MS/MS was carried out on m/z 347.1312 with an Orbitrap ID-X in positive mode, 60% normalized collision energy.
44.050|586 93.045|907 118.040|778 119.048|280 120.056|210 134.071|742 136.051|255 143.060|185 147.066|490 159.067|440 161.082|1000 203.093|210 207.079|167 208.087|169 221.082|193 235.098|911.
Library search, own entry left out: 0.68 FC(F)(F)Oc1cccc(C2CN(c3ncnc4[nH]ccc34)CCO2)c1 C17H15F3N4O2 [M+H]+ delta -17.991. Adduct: [M+H]+. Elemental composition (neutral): C17H16F2N4O2. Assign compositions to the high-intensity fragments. 235.098 C14H11N4+, 161.082 C8H9N4+, 118.040 C6H4N3+. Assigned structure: C1COC(c2cccc(OC(F)F)c2)CN1c1ncnc2[nH]ccc12.
